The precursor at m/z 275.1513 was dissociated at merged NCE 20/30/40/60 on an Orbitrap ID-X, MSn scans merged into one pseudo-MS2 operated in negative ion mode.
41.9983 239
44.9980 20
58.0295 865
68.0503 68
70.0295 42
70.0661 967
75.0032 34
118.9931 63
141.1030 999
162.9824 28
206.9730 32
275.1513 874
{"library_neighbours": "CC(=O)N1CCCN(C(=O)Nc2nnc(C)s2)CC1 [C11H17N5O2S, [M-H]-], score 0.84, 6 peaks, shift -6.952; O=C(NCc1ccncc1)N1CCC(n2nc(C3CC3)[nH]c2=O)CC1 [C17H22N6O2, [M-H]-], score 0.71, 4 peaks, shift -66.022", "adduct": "[M-H]-", "candidate_formulas": "C14H20N4O2 (-0.2 ppm), C14H28OS2 (+1.5 ppm), C9H21ClN8 (+2.9 ppm), C11H21FN4O3 (-4.3 ppm), C13H24O6 (+4.7 ppm); 6 CHNOPSFCl formulas within 5 ppm", "formula": "C14H20N4O2", "smiles": "O=C(Nc1ccncc1C)N1CCCN(C(C)=O)CC1"}
